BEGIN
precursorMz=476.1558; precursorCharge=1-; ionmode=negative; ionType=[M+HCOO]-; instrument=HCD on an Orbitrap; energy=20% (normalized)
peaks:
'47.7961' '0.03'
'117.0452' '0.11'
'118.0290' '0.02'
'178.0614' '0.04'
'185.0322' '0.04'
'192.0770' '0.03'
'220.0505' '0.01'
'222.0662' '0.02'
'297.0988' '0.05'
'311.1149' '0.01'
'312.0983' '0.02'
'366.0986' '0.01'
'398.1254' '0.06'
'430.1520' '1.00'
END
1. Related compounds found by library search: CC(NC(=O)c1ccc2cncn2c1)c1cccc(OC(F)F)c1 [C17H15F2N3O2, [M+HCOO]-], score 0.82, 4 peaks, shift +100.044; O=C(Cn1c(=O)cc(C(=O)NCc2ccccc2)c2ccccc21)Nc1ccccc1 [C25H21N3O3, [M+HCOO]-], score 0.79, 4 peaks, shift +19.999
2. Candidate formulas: C23H24ClF2N3O (0.0 ppm), C15H26Cl2F3N7 (-0.7 ppm), C13H27FN5O8P (-1.2 ppm), C23H21N5O4 (-4.1 ppm); 85 CHNOPSFCl formulas within 5 ppm
3. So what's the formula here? C23H21N5O4
4. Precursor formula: C24H22N5O6-
5. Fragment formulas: 430.1520 C23H20N5O4-, 398.1254 C22H16N5O3-, 297.0988 C15H13N4O3-, 178.0614 C8H8N3O2-, 117.0452 C7H5N2-
6. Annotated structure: COc1ccccc1C=NNC(=O)c1cccc(C(=O)NN=Cc2ccccc2OC)n1
